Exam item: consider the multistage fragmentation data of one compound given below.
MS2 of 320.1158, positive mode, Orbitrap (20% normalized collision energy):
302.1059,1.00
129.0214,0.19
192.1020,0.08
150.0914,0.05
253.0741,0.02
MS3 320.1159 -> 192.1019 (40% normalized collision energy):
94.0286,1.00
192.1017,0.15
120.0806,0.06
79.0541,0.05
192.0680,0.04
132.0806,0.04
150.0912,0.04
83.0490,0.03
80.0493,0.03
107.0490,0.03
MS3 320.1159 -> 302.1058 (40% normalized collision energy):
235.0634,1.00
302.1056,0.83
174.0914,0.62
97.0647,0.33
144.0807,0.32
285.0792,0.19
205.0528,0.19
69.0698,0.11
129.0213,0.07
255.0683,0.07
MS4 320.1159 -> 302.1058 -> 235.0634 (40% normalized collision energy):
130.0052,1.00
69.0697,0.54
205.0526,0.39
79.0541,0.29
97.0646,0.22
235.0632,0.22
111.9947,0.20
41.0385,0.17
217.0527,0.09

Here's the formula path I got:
C16H19ClN3O2+ -(C5H5ClN2)-> C11H14NO2+
C16H19ClN3O2+ -(H2O)-> C16H17ClN3O+ -(C4H5N)-> C12H12ClN2O+
What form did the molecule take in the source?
[M+H]+
MolecularFormula:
C16H18ClN3O2
Annotation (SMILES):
O=C(CC1(n2cccc2)CCOCC1)Nc1ccc(Cl)cn1
